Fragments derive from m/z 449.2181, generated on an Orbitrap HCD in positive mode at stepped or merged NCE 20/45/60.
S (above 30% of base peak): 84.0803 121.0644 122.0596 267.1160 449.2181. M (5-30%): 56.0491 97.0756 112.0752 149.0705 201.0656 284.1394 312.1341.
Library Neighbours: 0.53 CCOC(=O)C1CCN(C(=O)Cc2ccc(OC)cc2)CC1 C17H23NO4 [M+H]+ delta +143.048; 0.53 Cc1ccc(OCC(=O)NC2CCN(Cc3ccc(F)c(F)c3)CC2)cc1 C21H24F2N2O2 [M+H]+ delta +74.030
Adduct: [M+H]+
Candidate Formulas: C25H28N4O4 (-0.5 ppm), C18H33FN6O2S2 (+4.0 ppm), C15H35ClFN6O4P (-4.8 ppm); 82 CHNOPSFCl formulas within 5 ppm
Formula: C25H28N4O4
Fragments: 284.1394 C16H18N3O2+, 201.0656 C11H9N2O2+, 149.0705 C8H9N2O+, 122.0596 C7H8NO+, 121.0644 C8H9O+, 112.0752 C6H10NO+, 97.0756 C5H9N2+, 84.0803 C5H10N+
Groups: amide; methoxy; benzene ring; piperidine
Smiles: COc1ccc(-n2nc(N3CCCC(C(=O)NCc4cccc(OC)c4)C3)ccc2=O)cc1
Name: 1-[1-(4-METHOXYPHENYL)-6-OXO-1,6-DIHYDROPYRIDAZIN-3-YL]-N-[(3-METHOXYPHENYL)METHYL]PIPERIDINE-3-CARBOXAMIDE
